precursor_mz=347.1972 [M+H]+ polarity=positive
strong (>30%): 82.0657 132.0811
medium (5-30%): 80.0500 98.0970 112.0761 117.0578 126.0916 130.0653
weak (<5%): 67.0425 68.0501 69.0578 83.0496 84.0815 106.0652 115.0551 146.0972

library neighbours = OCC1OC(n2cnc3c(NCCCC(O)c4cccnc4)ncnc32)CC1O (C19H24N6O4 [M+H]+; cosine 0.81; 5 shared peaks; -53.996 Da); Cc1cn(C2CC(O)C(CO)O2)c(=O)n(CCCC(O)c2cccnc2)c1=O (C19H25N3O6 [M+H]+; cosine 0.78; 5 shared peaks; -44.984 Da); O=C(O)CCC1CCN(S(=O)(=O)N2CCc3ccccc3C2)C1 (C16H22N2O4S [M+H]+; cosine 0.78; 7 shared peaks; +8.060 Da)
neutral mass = 346.1893
formula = C19H26N2O4
smiles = CON1CCC(CC(=O)N2CCC(CC(=O)O)c3ccccc32)CC1
instrument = Bruker timsTOF Pro 2
collision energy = 60 eV
ccs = 178.4
